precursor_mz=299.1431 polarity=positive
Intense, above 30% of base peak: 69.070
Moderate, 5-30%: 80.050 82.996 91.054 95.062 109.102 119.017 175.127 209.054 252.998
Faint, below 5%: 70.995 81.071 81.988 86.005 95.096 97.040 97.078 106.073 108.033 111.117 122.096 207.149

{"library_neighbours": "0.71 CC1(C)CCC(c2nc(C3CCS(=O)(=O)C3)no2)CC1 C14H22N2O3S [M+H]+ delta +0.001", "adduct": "[M+H]+", "candidate_formulas": "C14H22N2O3S (+2.4 ppm), C12H24F2N2S2 (+3.1 ppm), C13H24ClFO4 (+3.7 ppm); 31 CHNOPSFCl formulas within 10 ppm", "formula": "C14H22N2O3S", "precursor_ion": "C14H23N2O3S+", "fragments": "119.017 C4H7O2S+, 109.102 C8H13+, 69.070 C5H9+", "smiles": "C1(C)CC(C)CC(c2nc(C3CCS(=O)(=O)C3)no2)C1", "name": "3-[5-(3,5-dimethylcyclohexyl)-1,2,4-oxadiazol-3-yl]-1lambda6-thiolane-1,1-dione", "instrument": "Bruker timsTOF Pro 2", "collision_energy": "60 eV", "ccs": "172.4"}
